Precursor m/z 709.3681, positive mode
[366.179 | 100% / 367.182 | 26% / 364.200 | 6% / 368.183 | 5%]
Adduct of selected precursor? [2M+Na]+. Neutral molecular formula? C19H25N3O3. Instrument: Bruker timsTOF Pro 2. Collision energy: 20/40/60 eV combined. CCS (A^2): 268.4.
